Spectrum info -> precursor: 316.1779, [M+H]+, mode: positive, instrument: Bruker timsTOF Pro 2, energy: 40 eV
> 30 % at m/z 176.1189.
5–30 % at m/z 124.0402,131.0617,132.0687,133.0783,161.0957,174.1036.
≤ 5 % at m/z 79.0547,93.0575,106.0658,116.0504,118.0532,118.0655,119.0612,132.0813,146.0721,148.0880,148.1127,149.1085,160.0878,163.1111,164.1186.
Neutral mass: 315.1695. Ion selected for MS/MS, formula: C16H22N5O2+. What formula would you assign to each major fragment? 176.1189 C10H14N3+; 174.1036 C10H12N3+; 133.0783 C8H9N2+. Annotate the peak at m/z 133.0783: C8H9N2+. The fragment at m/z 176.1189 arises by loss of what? C6H8N2O2. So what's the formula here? C16H21N5O2. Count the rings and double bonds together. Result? 9. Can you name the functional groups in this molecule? amide; pyrrolidine. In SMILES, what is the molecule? N1(C(=O)c2ncoc2CC)CCCC1c1ccc(N(C)C)nn1.
